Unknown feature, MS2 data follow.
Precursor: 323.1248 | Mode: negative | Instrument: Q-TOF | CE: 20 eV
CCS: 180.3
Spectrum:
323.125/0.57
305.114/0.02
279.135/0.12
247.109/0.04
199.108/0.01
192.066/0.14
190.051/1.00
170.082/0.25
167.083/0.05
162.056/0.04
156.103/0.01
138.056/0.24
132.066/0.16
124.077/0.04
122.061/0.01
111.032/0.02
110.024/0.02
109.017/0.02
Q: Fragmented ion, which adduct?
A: [M-H]-
Q: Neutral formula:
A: C15H20N2O6
Q: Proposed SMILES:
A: COCCN(CC(=O)O)C(=O)C1CC(=O)N(Cc2ccco2)C1
